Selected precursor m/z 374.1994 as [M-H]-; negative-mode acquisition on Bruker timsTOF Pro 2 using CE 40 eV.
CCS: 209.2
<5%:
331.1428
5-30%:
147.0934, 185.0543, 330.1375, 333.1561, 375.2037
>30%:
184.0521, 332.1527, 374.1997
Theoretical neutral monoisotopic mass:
375.2059
Formulas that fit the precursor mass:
C10H28F2N9O2P (-1.3 ppm), C22H25N5O (+2.0 ppm), C13H32Cl2FN7 (-3.6 ppm), C15H32ClF2N3O3 (-8.9 ppm); 43 CHNOPSFCl formulas within 10 ppm
Which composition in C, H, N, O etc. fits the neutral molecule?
C22H25N5O
Parent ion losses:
C3H6 (propene) to 332.1527
Inferred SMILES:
CC(C)n1nc(-c2ccccc2)cc1NC(=O)c1ccc(N2CCCC2)nc1
